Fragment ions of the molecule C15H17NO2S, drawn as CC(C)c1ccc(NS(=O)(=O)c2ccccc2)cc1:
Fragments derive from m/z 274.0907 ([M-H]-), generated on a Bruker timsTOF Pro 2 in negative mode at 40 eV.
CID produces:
<peaks>
• 77.0398 = 9
• 133.0899 = 34
• 134.0977 = 56
• 141.0018 = 100
• 194.0977 = 10
• 210.1301 = 14
• 258.0599 = 58
• 274.0919 = 16
</peaks>
